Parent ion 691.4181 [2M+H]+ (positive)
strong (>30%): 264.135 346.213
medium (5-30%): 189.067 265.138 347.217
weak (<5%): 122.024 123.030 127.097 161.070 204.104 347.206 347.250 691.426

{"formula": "C19H27N3O3", "fragments": "346.213 C19H28N3O3+, 264.135 C13H18N3O3+, 189.067 C10H9N2O2+, 122.024 C6H4NO2+", "smiles": "C1CCCC(Oc2cc(C(=O)N3CC4OCCN(C)C4C3)ccn2)C1", "instrument": "Bruker timsTOF Pro 2", "collision_energy": "20/40/60 eV combined", "ccs": "282.4"}
